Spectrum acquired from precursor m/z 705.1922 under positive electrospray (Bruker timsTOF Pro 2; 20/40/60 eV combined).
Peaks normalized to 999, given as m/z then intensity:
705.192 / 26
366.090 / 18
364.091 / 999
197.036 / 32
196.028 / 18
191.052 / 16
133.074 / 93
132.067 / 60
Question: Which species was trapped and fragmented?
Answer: [2M+Na]+
Question: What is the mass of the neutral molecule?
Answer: 341.1010
Question: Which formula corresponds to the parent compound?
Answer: C15H17F2N3O2S
Question: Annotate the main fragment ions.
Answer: 133.074 C6H10N2Na+
Question: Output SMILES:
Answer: CC(C)n1cnc(S(=O)(=O)N2CCCc3cc(F)cc(F)c32)c1
